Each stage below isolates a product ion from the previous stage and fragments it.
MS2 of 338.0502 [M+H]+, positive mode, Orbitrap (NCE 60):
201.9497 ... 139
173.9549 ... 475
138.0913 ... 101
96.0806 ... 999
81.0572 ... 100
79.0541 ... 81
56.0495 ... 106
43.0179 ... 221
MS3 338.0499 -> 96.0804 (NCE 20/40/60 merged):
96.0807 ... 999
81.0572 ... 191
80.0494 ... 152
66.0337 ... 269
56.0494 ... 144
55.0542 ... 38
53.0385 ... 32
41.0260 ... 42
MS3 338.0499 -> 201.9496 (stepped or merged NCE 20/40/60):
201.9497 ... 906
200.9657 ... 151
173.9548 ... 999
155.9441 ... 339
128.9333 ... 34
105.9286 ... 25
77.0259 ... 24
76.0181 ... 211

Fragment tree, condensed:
C14H17BrN3O2+ -(C8H7BrN2O2)-> C6H10N+
Question: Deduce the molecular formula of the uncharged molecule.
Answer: C14H16BrN3O2
Question: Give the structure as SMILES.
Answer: Cc1noc(C)c1C(C)(C)NC(=O)c1ccc(Br)cn1
Question: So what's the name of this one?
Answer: 5-bromo-N-[2-(3,5-dimethyl-1,2-oxazol-4-yl)propan-2-yl]pyridine-2-carboxamide
